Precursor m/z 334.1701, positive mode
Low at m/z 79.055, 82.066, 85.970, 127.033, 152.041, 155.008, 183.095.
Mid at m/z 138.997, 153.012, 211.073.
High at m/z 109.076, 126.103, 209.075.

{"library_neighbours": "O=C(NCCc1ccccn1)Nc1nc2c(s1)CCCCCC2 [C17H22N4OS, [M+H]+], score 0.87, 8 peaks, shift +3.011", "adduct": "[M+H]+", "neutral_mass": "333.1623", "formula": "C16H23N5OS", "precursor_ion": "C16H24N5OS+", "rdbe": "8", "smiles": "CCC1CCc2nc(NC(=O)NCCc3ccn(C)n3)sc2C1", "instrument": "Bruker timsTOF Pro 2", "collision_energy": "20/40/60 eV combined", "ccs": "183.4"}
